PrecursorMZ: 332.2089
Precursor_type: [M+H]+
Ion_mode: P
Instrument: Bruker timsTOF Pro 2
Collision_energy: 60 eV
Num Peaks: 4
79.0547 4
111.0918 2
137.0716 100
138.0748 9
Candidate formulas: C17H25N5O2 (+2.4 ppm), C14H26F5N3 (-9.3 ppm), C15H24F3N5 (+9.8 ppm); 17 CHNOPSFCl formulas within 10 ppm
Which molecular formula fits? C17H25N5O2
Substructures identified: amide; pyrazole
Give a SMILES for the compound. CCc1nnc(CC2CCC(NC(=O)c3c(C)nn(C)c3C)C2)o1
